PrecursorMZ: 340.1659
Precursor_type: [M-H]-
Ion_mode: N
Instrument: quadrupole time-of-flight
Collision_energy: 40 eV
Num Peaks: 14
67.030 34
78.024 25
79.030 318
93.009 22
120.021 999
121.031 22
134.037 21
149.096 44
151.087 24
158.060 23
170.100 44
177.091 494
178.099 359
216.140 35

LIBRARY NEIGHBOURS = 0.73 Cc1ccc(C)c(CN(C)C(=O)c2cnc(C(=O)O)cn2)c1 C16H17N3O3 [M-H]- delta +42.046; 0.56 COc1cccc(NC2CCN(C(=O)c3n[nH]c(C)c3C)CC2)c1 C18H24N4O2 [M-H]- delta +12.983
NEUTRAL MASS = 341.1739
FORMULA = C19H23N3O3
SMILES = Cc1cccc(C)c1CN(CC(C)C)C(=O)c1cnc(C(=O)O)cn1
